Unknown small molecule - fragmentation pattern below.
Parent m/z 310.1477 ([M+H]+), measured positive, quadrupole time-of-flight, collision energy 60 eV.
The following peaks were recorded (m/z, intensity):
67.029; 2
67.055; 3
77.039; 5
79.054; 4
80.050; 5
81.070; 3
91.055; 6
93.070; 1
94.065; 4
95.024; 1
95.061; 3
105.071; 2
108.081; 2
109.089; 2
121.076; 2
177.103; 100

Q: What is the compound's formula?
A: C14H17F2N5O
Q: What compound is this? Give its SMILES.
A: O=C(Nc1cnn(C(F)F)c1)c1cc(C2CCCCC2)n[nH]1
